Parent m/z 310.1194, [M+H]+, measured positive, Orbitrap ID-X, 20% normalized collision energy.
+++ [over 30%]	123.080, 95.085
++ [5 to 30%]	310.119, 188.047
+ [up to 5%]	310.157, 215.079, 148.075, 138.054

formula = C16H20ClNO3
fragments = 188.047 C8H11ClNO2+, 123.080 C8H11O+, 95.085 C7H11+
rdbe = 7
groups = amide, methoxy, benzene ring, aryl chloride
smiles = COc1cc(NC(=O)C2CC3CCC2C3)c(OC)cc1Cl
